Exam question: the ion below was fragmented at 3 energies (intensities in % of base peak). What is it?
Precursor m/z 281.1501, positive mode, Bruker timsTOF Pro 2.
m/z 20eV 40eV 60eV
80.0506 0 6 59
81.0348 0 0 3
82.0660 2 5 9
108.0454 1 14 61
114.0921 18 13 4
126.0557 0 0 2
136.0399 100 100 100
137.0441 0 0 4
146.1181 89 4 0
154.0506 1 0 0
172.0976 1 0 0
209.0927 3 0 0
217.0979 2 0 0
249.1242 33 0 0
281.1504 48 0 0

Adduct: [M+H]+
Fragments: 249.1242 C13H17N2O3+, 146.1181 C7H16NO2+, 136.0399 C7H6NO2+, 114.0921 C6H12NO+, 108.0454 C6H6NO+, 80.0506 C5H6N+
Formula: C14H20N2O4
Smiles: COCC1CC(OC)CN1C(=O)c1ccc(C)[nH]c1=O
